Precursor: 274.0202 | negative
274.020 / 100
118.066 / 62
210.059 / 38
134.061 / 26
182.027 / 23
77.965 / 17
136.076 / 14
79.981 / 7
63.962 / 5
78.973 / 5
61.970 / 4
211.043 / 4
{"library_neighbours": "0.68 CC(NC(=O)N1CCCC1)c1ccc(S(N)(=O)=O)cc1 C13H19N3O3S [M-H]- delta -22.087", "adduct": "[M-H]-", "neutral_mass": "275.0286", "formula": "C10H13NO4S2", "smiles": "Cc1cc2c(cc1S(N)(=O)=O)S(=O)(=O)CCC2", "name": "meticrane", "instrument": "Orbitrap ID-X, MSn scans merged into one pseudo-MS2", "collision_energy": "NCE 20/40/45/60 merged"}
